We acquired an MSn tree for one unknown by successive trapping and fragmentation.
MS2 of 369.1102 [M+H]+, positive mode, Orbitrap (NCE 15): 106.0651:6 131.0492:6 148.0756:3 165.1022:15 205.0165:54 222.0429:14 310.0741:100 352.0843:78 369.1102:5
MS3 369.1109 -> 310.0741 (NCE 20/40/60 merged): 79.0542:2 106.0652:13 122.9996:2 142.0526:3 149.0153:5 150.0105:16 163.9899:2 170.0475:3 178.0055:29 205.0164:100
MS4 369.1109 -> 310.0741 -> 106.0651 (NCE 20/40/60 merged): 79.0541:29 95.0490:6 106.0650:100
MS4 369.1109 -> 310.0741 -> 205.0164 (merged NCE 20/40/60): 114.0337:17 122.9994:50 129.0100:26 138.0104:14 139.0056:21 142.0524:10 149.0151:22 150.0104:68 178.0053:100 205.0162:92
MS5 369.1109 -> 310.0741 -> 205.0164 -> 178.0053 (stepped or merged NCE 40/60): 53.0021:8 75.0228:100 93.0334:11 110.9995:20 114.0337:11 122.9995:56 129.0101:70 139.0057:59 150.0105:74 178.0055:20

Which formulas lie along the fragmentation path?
C19H18ClN4O2+ -(C2H5NO)-> C17H13ClN3O+ -(C10H5ClN2O)-> C7H8N+
C19H18ClN4O2+ -(C2H5NO)-> C17H13ClN3O+ -(C7H7N)-> C10H6ClN2O+ -(CHN)-> C9H5ClNO+
{"formula": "C19H17ClN4O2", "smiles": "NC(=O)CC(NC(=O)c1cn[nH]c1-c1ccccc1Cl)c1ccccc1"}
